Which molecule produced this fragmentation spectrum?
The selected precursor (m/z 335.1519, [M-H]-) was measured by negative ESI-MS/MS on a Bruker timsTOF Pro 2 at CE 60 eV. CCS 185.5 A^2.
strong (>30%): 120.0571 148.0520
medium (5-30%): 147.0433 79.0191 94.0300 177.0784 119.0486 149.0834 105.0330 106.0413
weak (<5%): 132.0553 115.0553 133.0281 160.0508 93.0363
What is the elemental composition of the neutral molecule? C19H20N4O2. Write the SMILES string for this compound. Cc1ccccc1C1CC1C(=O)NCCc1nnc(-c2ccco2)[nH]1.
